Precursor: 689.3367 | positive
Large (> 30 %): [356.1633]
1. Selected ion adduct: [2M+Na]+
2. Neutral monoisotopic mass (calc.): 333.1740
3. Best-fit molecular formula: C19H24FNO3
4. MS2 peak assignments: 356.1633 C19H24FNNaO3+
5. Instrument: Bruker timsTOF Pro 2
6. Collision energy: 40 eV
7. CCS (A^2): 293.8
